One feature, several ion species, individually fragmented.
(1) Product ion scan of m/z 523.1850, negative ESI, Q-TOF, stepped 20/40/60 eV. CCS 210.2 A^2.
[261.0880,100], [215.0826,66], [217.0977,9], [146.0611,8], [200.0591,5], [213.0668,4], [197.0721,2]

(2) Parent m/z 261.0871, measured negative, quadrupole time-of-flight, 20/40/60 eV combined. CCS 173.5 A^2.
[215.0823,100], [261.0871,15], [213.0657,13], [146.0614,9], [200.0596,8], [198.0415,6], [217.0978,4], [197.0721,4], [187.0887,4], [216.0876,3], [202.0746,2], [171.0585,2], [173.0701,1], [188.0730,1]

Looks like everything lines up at 262.0961 from 523.1850 as [2M-H]-, 262.0944 from 261.0871 as [M-H]- neutral.
What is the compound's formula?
C13H14N2O4
Peak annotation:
from the [M-H]- precursor, 215.0823 C12H11N2O2-, 213.0657 C12H9N2O2-, 200.0596 C11H8N2O2-, 198.0415 C11H6N2O2-, 146.0614 C9H8NO-
Can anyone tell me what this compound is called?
2-[N-methyl-1-(2-oxo-1,2,3,4-tetrahydroquinolin-6-yl)formamido]acetic acid
Deduced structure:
C1Cc2cc(C(=O)N(C)CC(=O)O)ccc2NC1=O
